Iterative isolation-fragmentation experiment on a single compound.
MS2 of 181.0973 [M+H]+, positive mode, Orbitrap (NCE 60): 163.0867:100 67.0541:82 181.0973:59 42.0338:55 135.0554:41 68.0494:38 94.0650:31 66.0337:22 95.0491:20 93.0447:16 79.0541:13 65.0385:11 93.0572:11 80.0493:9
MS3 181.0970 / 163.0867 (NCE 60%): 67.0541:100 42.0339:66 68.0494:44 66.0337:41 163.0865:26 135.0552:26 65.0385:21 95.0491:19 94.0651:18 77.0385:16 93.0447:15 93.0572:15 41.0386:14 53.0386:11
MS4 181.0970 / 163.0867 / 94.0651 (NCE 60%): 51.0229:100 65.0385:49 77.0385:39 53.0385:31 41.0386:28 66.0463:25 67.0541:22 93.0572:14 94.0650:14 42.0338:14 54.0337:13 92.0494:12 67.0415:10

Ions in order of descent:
C9H13N2O2+, minus H2O gives C9H11N2O+
1. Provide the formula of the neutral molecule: C9H12N2O2
2. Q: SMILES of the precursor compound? Cn1nc(C(=O)O)c2c1CCCC2
3. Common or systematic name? 1-METHYL-4,5,6,7-TETRAHYDRO-1H-INDAZOLE-3-CARBOXYLIC ACID
